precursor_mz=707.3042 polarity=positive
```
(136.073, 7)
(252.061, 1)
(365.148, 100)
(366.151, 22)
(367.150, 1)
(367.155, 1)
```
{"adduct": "[2M+Na]+", "neutral_mass": "342.1580", "formula": "C19H22N2O4", "fragments": "365.148 C19H22N2NaO4+; 136.073 C6H11NNaO+", "rdbe": "10", "groups": "carboxylic acid; amide; benzene ring; pyridine", "smiles": "CC(C)N(CCC(=O)O)C(=O)c1ccc(OCc2ccccc2)nc1", "instrument": "Bruker timsTOF Pro 2", "collision_energy": "20/40/60 eV combined", "ccs": "258.9"}
